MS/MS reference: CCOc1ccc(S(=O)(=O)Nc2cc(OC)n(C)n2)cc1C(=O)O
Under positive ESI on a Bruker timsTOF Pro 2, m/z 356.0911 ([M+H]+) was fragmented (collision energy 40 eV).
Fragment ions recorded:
strong (>30%): 84.0450 112.0510 [C4H6N3O+] 126.0667 [C5H8N3O+] 127.0743
medium (5-30%): 70.0293 137.0237 [C7H5O3+] 212.0465 216.0770 244.0721 310.0502 [C12H12N3O5S+] 338.0805 [C14H16N3O5S+]
